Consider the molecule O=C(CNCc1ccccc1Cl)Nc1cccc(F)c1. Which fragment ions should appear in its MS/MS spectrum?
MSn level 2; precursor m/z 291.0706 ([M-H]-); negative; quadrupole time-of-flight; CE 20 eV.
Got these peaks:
110.042 | 100% <C6H5FN->; 118.067 | 7%; 179.062 | 16% <C9H8FN2O->; 291.071 | 98% <C15H13ClFN2O->
CCS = 169.1
